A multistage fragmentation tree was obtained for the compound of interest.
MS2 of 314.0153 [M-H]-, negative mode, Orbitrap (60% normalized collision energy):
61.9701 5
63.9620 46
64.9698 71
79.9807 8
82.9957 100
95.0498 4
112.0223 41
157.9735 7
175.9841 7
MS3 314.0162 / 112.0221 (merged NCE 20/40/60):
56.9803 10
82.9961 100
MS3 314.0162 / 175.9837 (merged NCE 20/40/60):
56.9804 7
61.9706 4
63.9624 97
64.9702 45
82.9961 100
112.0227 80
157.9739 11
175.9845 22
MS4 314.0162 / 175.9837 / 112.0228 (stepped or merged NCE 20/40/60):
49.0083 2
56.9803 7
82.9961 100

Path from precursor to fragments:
C12H12NO5S2-, minus C7H6O5S gives C5H6NS-
C12H12NO5S2-, minus C7H6O3 gives C5H6NO2S2-, minus O2S gives C5H6NS-
Which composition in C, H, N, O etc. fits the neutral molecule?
C12H13NO5S2
Structure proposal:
c1cc(CNS(=O)(=O)c2c(C)oc(C)c2C(=O)O)cs1
